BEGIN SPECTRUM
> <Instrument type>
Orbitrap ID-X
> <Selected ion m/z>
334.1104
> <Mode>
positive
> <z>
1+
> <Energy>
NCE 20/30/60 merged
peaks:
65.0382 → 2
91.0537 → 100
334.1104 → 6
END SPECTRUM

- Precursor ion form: [M+H]+
- From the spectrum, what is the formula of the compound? C17H19NO4S
- Translate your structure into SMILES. CS(=O)(=O)c1cccc(CC(N)C(=O)OCc2ccccc2)c1
